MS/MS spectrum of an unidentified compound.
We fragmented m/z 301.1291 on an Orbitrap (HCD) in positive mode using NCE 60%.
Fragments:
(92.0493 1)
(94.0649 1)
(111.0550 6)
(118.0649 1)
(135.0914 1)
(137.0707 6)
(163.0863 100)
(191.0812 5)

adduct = [M+H]+
formula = C15H16N4O3
smiles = CC(C(=O)Nc1ncccc1O)n1nc2c(cc1=O)CCC2
